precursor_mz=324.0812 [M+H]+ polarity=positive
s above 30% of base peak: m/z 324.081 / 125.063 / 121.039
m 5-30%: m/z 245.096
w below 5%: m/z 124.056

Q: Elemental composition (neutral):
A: C14H14FN3O3S
Q: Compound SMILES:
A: CS(=O)(=O)N(CC(=O)Nc1cccnc1)c1cccc(F)c1
Q: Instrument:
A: Orbitrap ID-X
Q: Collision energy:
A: 20% (normalized)
